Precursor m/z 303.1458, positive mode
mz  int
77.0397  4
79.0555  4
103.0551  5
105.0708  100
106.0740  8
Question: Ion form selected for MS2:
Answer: [M+H]+
Question: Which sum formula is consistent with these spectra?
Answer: C15H18N4O3
Question: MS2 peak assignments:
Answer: 105.0708 C8H9+; 103.0551 C8H7+; 79.0555 C6H7+; 77.0397 C6H5+
Question: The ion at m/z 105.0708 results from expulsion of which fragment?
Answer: C7H10N4O3
Question: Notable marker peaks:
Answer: 77.0397 = phenyl
Question: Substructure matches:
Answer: amide; benzene ring
Question: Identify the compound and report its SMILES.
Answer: CC(C(=O)NC(C)(C)c1noc(C(N)=O)n1)c1ccccc1
Question: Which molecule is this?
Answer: 3-[2-(2-phenylpropanamido)propan-2-yl]-1,2,4-oxadiazole-5-carboxamide
Question: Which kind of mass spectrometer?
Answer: Bruker timsTOF Pro 2
Question: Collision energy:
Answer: 40 eV
Question: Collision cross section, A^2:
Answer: 169.8
